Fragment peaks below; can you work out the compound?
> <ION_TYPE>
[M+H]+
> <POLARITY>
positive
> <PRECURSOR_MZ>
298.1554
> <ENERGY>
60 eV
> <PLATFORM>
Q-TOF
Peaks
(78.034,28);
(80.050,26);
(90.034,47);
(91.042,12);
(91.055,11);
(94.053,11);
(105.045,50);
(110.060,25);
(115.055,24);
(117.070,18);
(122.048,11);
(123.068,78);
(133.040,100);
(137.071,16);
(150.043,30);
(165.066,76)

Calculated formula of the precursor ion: C17H20N3O2+. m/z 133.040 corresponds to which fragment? C7H5N2O+. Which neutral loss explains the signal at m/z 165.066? C9H11N. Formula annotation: C17H19N3O2. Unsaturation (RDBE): 10. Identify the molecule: 3-(2,3-dihydro-1H-inden-2-yl)-1-[(2-methoxypyridin-4-yl)methyl]urea. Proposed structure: COc1cc(CNC(=O)NC2Cc3ccccc3C2)ccn1.
